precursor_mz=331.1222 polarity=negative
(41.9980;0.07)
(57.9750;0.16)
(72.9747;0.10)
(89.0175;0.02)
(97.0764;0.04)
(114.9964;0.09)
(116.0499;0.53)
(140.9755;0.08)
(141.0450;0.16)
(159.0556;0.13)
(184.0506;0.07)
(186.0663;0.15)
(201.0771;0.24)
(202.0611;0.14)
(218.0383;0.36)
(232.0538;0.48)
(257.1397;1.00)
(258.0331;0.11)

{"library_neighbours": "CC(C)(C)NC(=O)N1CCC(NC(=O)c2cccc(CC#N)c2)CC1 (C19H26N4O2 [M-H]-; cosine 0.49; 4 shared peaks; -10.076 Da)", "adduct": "[M-H]-", "formula": "C16H20N4O2S", "fragments": "232.0538 C11H10N3OS-; 218.0383 C10H8N3OS-; 57.9750 CNS-", "diagnostic_ions": "41.9980 = cyanate", "smiles": "Nc1[nH]c(SCC(=O)NC(C)(C)C)nc(=O)c1-c1ccccc1", "instrument": "Orbitrap ID-X", "collision_energy": "NCE 45%"}
